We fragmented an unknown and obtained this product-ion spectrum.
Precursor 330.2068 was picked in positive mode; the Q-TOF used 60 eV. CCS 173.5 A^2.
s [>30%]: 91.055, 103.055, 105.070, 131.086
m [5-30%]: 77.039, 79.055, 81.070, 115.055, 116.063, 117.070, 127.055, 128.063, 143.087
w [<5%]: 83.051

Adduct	[M+H]+
Neutral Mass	329.1991
Precursor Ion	C20H28NO3+
Fragments	131.086 C10H11+, 128.063 C10H8+, 117.070 C9H9+, 115.055 C9H7+, 105.070 C8H9+, 103.055 C8H7+, 91.055 C7H7+, 77.039 C6H5+
Diagnostic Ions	77.039 = phenyl
Formula	C20H27NO3
Rdbe	8
Groups	amide, benzene ring, morpholine
Smiles	O=C(N1CCOC2(CCCC2)C1)C1(c2ccccc2)CCOCC1
